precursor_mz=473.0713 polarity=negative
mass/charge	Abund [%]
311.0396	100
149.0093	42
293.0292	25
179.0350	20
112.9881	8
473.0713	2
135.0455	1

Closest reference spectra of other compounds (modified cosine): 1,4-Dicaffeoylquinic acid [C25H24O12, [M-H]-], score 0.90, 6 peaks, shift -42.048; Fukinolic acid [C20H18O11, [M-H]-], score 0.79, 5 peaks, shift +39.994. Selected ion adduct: [M-H]-. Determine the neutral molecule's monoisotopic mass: 474.0798. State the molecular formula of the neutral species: C22H18O12. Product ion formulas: 311.0396 C13H11O9-; 293.0292 C13H9O8-; 149.0093 C4H5O6-. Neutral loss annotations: C9H6O3 (a caffeoyl unit) to 311.0396. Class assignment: Carboxylic acids and derivatives / Tetracarboxylic acids and derivatives. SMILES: C(=Cc1ccc(O)c(O)c1)C(=O)OC(C(=O)O)C(OC(=O)C=Cc1ccc(O)c(O)c1)C(=O)O. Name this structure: Chicoric acid. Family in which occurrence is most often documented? Asteraceae. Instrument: Orbitrap ID-X. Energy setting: NCE 15.
